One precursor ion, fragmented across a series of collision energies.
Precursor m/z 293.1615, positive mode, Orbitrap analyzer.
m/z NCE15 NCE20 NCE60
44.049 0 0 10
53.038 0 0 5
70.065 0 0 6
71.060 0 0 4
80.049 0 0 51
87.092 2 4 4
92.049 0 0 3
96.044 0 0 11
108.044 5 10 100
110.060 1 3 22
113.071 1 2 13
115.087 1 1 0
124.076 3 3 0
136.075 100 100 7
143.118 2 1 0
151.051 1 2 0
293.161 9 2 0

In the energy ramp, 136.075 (C8H10NO+) starts as the base peak and 108.044 (C6H6NO+) ends as it.
ADDUCT: [M+H]+
FRAGMENTS: 136.075 C8H10NO+, 113.071 C5H9N2O+, 110.060 C6H8NO+, 108.044 C6H6NO+, 96.044 C5H6NO+, 80.049 C5H6N+
FORMULA: C14H20N4O3
SMILES: c1(OCC)ncccc1CNC(=O)N1CCNC(=O)C1C
